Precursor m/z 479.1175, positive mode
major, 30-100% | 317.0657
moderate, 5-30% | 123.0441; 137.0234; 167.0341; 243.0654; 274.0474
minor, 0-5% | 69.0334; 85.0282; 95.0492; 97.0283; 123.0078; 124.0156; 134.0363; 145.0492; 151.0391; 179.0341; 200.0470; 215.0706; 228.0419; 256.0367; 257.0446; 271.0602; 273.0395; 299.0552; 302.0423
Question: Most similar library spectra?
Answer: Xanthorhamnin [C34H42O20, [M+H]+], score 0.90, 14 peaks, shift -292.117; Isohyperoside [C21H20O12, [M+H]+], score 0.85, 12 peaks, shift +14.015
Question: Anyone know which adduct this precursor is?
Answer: [M+H]+
Question: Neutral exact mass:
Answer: 478.1111
Question: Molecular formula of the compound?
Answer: C22H22O12
Question: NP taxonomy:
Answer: Shikimates and Phenylpropanoids / Flavonoids / Flavonols
Question: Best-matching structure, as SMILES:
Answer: COc1cc(O)c2c(=O)c(OC3OC(CO)C(O)C(O)C3O)c(-c3ccc(O)c(O)c3)oc2c1
Question: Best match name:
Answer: Rhamnetin 3-O-
Question: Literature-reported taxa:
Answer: Oxytropis strobilacea, Oxytropis racemosa
Question: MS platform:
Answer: Orbitrap ID-X, MSn scans merged into one pseudo-MS2
Question: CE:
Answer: NCE 15/20/40/60 merged
